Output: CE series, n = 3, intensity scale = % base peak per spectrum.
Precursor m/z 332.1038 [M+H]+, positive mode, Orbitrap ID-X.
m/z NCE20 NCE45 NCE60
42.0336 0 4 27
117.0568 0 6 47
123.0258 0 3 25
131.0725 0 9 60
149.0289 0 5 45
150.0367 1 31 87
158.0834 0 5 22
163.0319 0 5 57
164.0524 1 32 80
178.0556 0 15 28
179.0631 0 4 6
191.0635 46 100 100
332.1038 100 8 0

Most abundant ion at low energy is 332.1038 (C14H17F3N3OS+); at high energy it is 191.0635 (C10H11N2S+).
Propose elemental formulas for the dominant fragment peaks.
191.0635 C10H11N2S+, 178.0556 C9H10N2S+, 164.0524 C9H10NS+, 163.0319 C8H7N2S+, 150.0367 C8H8NS+, 149.0289 C8H7NS+, 42.0336 C2H4N+
Assigned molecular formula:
C14H16F3N3OS
Output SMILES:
Cn1cc(-c2ccc(CCNC(=O)CCC(F)(F)F)s2)cn1
